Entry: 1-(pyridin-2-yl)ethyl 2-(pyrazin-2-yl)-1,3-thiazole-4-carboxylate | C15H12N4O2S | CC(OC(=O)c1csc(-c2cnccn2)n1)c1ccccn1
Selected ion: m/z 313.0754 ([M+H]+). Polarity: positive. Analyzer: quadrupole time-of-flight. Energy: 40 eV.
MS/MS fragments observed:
strong (>30%): 106.066
medium (5-30%): 190.008 78.035
weak (<5%): 162.013
CCS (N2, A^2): 168.3
